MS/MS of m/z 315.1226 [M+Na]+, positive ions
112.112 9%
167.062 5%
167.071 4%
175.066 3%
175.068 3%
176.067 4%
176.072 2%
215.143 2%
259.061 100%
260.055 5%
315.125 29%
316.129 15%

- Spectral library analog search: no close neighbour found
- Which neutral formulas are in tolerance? C14H17FN4O2 (-0.6 ppm), C13H24O5S (-3.6 ppm), C9H17F5N4O (+3.9 ppm), C14H26ClO2P (-8.6 ppm); 25 CHNOPSFCl formulas within 10 ppm
- Empirical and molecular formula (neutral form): C14H17FN4O2
- Give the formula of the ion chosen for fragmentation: C14H17FN4NaO2+
- Annotated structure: CC(C)(C)n1ncn(CC(=O)Nc2ccccc2F)c1=O
- MS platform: Bruker timsTOF Pro 2
- Which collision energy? 20 eV
- CCS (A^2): 176.8
